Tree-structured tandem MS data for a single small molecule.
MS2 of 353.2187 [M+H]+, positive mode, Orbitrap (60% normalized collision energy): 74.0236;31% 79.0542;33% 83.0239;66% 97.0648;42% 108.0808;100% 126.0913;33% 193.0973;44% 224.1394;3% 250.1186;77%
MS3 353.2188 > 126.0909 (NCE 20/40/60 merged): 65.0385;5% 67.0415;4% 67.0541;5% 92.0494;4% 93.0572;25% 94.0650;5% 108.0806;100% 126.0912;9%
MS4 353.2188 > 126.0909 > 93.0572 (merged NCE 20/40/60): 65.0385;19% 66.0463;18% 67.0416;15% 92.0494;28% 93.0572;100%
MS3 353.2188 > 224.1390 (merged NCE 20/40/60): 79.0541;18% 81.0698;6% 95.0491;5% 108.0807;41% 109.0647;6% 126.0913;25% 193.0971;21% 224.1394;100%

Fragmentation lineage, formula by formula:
C17H29N4O4+ -(C10H17N3O3)-> C7H12NO+ -(CH5O)-> C6H7N+
C17H29N4O4+ -(C6H11NO2)-> C11H18N3O2+
What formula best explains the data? C17H28N4O4. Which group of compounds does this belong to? Pyrrolidines. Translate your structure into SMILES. CCOCCCNC(=O)N1CC(c2nc(C)no2)C2(CCOCC2)C1. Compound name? N-(3-ethoxypropyl)-4-(3-methyl-1,2,4-oxadiazol-5-yl)-8-oxa-2-azaspiro[4.5]decane-2-carboxamide.
